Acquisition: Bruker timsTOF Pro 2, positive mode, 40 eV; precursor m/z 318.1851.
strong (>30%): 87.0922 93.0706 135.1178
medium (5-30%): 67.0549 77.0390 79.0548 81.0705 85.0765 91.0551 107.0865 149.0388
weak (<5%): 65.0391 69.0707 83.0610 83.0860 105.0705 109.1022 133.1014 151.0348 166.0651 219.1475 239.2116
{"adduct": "[M+H]+", "neutral_mass": "317.1773", "formula": "C14H27N3O3S", "precursor_ion": "C14H28N3O3S+", "rdbe": "3", "smiles": "C1CCCCC1CCCC(=O)N1CCN(S(N)(=O)=O)CC1"}
